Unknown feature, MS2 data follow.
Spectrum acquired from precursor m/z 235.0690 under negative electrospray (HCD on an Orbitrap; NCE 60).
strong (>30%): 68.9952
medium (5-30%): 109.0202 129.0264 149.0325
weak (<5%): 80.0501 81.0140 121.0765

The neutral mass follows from [M-H]- as 235.0690 + 1.0073 = 236.0763 Da.
Tolerance 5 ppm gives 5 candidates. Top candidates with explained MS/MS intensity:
C12H10F2N2O +0.7 ppm, 19%
C7H16N4OS2 -1.2 ppm, 19%
C9H11F3N2O2 -4.2 ppm, 100%
Result: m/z 68.9952 explained (CF3-, C9H11F3N2O2); not explained (C12H10F2N2O).
We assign C9H11F3N2O2, which fits the MS/MS peaks best (-4.2 ppm; RDBE = 4).
Product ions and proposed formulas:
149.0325 C5H4F3N2-, loss of C4H6O2
129.0264 C5H3F2N2-, loss of C4H7FO2
109.0202 C5H2FN2-, loss of C4H8F2O2
68.9952 CF3-, loss of C8H10N2O2
Annotated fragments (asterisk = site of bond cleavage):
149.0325 *n1cc(C)c(C(F)(F)F)n1
68.9952 *C(F)(F)F
The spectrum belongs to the C9H11F3N2O2 compound Cc1cn(C(C)(C)C(=O)O)nc1C(F)(F)F.
